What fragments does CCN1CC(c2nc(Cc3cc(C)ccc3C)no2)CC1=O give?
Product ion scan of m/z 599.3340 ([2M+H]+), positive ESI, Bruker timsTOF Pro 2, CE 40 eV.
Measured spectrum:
Peak m/z:
119.086, 161.109, 215.119, 243.114, 300.172
rel_int:
36.6, 11.7, 28.0, 48.4, 100.0
annotation:
C9H11+, C10H13N2+, C13H15N2O+, C14H15N2O2+, C17H22N3O2+
Ion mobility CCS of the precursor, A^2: 229.1
